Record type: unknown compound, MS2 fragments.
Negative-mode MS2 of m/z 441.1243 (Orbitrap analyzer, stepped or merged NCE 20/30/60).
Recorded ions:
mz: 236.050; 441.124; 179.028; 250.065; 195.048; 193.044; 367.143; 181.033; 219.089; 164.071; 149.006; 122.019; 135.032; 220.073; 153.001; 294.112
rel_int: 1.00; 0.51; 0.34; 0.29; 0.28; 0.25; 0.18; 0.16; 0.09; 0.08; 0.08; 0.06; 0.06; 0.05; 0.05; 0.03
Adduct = [M-H]-
Neutral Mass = 442.1311
Formula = C21H22N4O5S
Groups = ester; amide; thioether; benzene ring; pyridine; pyrimidine
Smiles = CCOC(=O)c1ccc(NC(=O)CSc2c(C)cnc3c2c(=O)n(C)c(=O)n3C)cc1
